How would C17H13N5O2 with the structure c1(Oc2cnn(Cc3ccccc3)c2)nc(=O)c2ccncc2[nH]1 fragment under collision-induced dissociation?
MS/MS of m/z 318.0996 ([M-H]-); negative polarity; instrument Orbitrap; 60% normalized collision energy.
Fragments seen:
strong (>30%): 41.998 [CNO-] 108.020 119.025 184.039
medium (5-30%): 65.014 [C3HN2-] 116.025 [C6H2N3-] 117.033 [C6H3N3-] 133.028 [C6H3N3O-] 145.028 [C7H3N3O-] 146.036 [C7H4N3O-] 157.028 162.030 [C7H4N3O2-] 167.036 200.033 227.044 [C10H5N5O2-]
